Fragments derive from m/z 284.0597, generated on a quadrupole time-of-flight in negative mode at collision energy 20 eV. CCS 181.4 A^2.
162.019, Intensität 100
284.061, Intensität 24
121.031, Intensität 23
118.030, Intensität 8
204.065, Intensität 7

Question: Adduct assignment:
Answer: [M-H]-
Question: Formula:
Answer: C12H15NO5S
Question: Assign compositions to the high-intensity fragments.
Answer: 204.065 C11H10NO3-; 162.019 C8H4NO3-; 121.031 C4H9O2S-; 118.030 C7H4NO-
Question: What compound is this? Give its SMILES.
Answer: CC(C)(C(=O)Nc1cccc(C(=O)O)c1)S(C)(=O)=O
